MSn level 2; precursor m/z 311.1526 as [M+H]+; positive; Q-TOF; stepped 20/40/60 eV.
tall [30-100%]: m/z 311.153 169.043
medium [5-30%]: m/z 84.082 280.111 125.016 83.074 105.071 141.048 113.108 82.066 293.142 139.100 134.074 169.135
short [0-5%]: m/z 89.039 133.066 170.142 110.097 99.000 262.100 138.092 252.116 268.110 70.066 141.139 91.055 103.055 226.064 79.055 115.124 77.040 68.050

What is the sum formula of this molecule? C16H23ClN2O2. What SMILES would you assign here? CNC1CCN(C(=O)C(C)Oc2cc(C)ccc2Cl)CC1.
